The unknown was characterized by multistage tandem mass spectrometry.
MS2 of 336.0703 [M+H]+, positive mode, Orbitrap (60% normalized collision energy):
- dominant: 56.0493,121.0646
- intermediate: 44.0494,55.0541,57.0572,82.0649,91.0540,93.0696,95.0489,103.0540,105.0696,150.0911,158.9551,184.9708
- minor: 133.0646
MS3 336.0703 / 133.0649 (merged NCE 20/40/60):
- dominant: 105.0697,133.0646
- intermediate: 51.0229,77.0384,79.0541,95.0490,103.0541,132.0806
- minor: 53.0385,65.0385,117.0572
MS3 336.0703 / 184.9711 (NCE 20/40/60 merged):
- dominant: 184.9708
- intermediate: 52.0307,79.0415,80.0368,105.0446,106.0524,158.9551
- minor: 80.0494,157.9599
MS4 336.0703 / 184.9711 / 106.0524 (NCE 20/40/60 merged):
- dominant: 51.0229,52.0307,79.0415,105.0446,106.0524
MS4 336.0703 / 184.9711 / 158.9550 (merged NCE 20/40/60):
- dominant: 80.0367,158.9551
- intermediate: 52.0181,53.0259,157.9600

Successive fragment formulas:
C15H19BrN3O+, minus C6H10BrN3 gives C9H9O+
C15H19BrN3O+, minus C9H13NO gives C6H6BrN2+, minus Br gives C6H6N2+
C15H19BrN3O+, minus C9H13NO gives C6H6BrN2+, minus C2H2 gives C4H4BrN2+
formula	C15H18BrN3O
smiles	Brc1cnn(CC2CN(CCOc3ccccc3)C2)c1
